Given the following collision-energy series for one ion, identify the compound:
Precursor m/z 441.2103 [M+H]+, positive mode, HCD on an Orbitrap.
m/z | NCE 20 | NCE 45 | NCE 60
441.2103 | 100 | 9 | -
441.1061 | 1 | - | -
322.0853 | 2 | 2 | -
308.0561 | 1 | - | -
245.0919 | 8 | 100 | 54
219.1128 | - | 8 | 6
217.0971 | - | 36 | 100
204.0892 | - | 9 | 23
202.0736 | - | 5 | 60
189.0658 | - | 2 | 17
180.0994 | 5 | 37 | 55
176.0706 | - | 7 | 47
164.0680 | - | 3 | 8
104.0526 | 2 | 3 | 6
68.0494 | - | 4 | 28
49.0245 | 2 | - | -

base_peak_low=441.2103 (C21H28F3N4O3+); base_peak_high=217.0971 (C12H13N2O2+)
Question: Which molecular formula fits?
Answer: C21H27F3N4O3
Question: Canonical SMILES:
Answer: COc1ccc(OC)c(-c2cc(C(=O)NCC3CCN(CC(F)(F)F)CC3)n(C)n2)c1
